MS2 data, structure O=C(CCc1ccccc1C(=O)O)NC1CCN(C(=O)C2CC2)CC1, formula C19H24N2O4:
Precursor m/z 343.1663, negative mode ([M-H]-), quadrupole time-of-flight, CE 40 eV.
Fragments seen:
strong (>30%): 299.176 [C18H23N2O2-] 202.124 [C13H16NO-] 148.077 [C9H10NO-]
medium (5-30%): 131.050 [C9H7O-] 84.045 [C4H6NO-] 231.150 [C14H19N2O-] 147.081 174.092 [C11H12NO-]
Collision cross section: 186.9
